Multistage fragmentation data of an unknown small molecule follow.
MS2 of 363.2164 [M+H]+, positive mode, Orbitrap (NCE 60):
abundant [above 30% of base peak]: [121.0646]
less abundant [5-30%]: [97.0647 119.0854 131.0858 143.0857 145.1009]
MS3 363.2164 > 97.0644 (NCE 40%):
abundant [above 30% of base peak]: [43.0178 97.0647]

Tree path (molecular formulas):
C21H31O5+ -(C15H22O4)-> C6H9O+
Q: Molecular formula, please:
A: C21H30O5
Q: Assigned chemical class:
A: Hydroxysteroids
Q: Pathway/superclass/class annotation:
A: Terpenoids / Steroids / Pregnane steroids
Q: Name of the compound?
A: hydrocortisone
Q: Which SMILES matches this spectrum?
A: CC12CCC(=O)C=C1CCC1C2C(O)CC2(C)C1CCC2(O)C(=O)CO
